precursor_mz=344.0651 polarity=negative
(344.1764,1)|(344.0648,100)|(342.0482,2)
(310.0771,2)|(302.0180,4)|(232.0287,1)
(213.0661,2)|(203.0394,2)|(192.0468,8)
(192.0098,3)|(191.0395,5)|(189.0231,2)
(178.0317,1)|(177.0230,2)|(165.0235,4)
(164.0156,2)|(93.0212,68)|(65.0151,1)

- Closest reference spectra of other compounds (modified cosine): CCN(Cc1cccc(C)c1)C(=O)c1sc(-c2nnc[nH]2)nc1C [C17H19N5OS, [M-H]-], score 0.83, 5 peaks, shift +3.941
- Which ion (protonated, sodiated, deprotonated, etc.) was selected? [M-H]-
- Monoisotopic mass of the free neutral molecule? 345.0718
- Elemental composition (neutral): C15H15N5OS2
- Which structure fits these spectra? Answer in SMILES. C=CCN(Cc1cccs1)C(=O)c1sc(-c2nnc[nH]2)nc1C
- Instrument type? Bruker timsTOF Pro 2
- Which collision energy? stepped 20/40/60 eV
- Collision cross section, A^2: 185.8
